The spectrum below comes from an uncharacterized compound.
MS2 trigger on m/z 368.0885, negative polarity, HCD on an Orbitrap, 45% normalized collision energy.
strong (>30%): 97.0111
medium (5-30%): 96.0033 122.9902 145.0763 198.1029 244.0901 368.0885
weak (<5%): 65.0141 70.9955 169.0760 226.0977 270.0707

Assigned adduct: [M-H]-. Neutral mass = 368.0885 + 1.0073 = 369.0958 Da.
59 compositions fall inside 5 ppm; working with C19H19N3OS2 (-3.2 ppm; RDBE 12).
Identify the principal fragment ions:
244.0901 C13H14N3S-, loss of C6H4OS
198.1029 C12H12N3-, loss of C7H6OS2
122.9902 C6H3OS-, loss of C13H15N3S
97.0111 C5H5S-, loss of C14H13N3OS
96.0033 C5H4S-, loss of C14H14N3OS
Best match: Cc1cccc(-n2nc3c(c2NC(=O)Cc2cccs2)CSC3)c1C [C19H19N3OS2]
